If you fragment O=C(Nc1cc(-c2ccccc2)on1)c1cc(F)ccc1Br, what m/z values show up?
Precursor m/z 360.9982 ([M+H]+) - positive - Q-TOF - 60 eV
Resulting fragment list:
BEGIN PEAKS
mz 77.040 rel 6
mz 89.039 rel 2
mz 94.022 rel 24 id C6H3F+
mz 105.034 rel 3 id C7H5O+
mz 112.033 rel 4
mz 116.050 rel 3
mz 152.934 rel 3 id C6H2Br+
mz 172.940 rel 100 id C6H3BrF+
mz 200.941 rel 71
END PEAKS
